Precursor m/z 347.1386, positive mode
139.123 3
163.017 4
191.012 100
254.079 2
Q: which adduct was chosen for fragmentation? [M+H]+
Possible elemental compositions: C16H18F4N2O2 (+2.6 ppm), C14H15FN8O2 (+3.2 ppm), C16H21F3N2OS (-3.9 ppm), C12H25F2N2O3PS (+6.3 ppm); 78 CHNOPSFCl formulas within 10 ppm
Formula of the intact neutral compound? C16H18F4N2O2
Formula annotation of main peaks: 163.017 C7H3F4+, 139.123 C8H15N2+
Which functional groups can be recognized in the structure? amide; benzene ring; piperidine; trifluoromethyl; aryl fluoride
Structure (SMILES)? CCNC(=O)C1CCCN(C(=O)c2ccc(F)cc2C(F)(F)F)C1
MS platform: Bruker timsTOF Pro 2
Which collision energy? 40 eV
Collision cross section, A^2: 169.4
